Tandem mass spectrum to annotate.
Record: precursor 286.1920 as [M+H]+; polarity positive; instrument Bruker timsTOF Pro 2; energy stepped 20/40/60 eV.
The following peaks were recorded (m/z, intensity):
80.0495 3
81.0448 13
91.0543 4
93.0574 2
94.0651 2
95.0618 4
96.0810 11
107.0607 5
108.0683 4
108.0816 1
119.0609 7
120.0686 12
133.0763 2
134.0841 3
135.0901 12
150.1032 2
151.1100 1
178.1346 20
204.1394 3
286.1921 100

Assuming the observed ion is [M+H]+, M is 286.1920 - 1.0073 = 285.1847 Da.
Taking C17H23N3O from the 11 candidates at 10 ppm (+2.1 ppm error, RDBE 8).
Interpretation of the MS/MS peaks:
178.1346 C10H16N3+, loss of C7H8O
135.0901 C8H11N2+, loss of C9H13NO
120.0686 C7H8N2+, loss of C10H16NO
96.0810 C6H10N+, loss of C11H14N2O
81.0448 C4H5N2+, loss of C13H19NO
The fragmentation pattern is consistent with Cc1cccc(OCCN2CCCC(c3ccn[nH]3)C2)c1, formula C17H23N3O.
